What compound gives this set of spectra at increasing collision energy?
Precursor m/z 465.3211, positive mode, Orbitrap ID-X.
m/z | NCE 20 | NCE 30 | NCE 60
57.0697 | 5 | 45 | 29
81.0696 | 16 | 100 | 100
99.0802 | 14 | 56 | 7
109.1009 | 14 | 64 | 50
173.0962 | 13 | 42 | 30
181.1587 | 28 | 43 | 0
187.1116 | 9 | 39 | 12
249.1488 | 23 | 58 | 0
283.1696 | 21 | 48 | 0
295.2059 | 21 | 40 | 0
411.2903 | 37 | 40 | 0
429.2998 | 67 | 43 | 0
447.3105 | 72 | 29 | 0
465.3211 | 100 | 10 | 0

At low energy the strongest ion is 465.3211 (C27H45O6+), but at high energy 81.0696 (C6H9+) outgrows it.
adduct	[M+H]+
fragments	447.3105 C27H43O5+, 429.2998 C27H41O4+, 411.2903 C27H39O3+, 283.1696 C19H23O2+, 249.1488 C15H21O3+, 187.1116 C13H15O+, 181.1587 C12H21O+, 173.0962 C12H13O+
formula	C27H44O6
name	Ponasterone A
smiles	CC(C)CCC(O)C(C)(O)C1CCC2(O)C3=CC(=O)C4CC(O)C(O)CC4(C)C3CCC12C
